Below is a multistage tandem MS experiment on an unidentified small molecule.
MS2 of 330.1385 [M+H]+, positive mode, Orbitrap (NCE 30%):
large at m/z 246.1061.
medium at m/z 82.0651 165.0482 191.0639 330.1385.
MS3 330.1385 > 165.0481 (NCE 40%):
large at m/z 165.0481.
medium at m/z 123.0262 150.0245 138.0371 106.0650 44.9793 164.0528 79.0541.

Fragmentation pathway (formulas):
C16H20N5OS+ -(C8H11N3O)-> C8H9N2S+
Q: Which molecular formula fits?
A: C16H19N5OS
Q: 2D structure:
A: C1CN(c2nc3c(C)cccc3s2)CCN1Cc1nnc(C)o1
